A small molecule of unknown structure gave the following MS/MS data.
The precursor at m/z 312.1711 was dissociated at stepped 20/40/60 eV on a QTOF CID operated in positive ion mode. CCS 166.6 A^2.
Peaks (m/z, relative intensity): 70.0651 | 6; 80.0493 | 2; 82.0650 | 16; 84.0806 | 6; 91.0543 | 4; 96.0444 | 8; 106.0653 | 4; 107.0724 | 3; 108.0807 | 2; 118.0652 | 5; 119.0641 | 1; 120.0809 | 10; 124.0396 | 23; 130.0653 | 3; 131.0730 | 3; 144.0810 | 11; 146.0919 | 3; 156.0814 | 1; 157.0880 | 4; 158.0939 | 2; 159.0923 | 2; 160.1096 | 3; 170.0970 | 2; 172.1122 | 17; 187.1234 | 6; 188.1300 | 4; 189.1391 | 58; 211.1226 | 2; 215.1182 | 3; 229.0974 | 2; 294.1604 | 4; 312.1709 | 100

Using [M+H]+, the arithmetic 312.1711 - 1.0073 gives 311.1638 Da for M.
Mass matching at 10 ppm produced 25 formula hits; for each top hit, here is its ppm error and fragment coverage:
C18H21N3O2 +1.4 ppm, 88%
C15H22FN3O3 -2.2 ppm, 86%
C13H22ClN7 +4.2 ppm, 71%
C15H25N3O2S -9.4 ppm, 84%
Tie-break: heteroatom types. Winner C18H21N3O2 (+1.4 ppm, RDBE 10); runner-up C15H22FN3O3 needs more element kinds.
The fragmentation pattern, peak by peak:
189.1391 C12H17N2+, loss of C6H5NO2
172.1122 C12H14N+, loss of C6H8N2O2
144.0810 C10H10N+, loss of C8H12N2O2
124.0396 C6H6NO2+, loss of C12H16N2
120.0809 C8H10N+, loss of C10H12N2O2
96.0444 C5H6NO+, loss of C13H16N2O
82.0650 C5H8N+, loss of C13H14N2O2
Bond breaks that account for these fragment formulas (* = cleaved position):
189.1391 *N1CC2CCCN2Cc2ccccc21
172.1122 *CC1CCCN1Cc1ccccc1*
124.0396 *C(=O)Cc1cc(C)on1
96.0444 *Cc1cc(C)on1
Compound: c1ccc2c(c1)N(C(=O)Cc1cc(C)on1)CC1CCCN1C2; Formula: C18H21N3O2
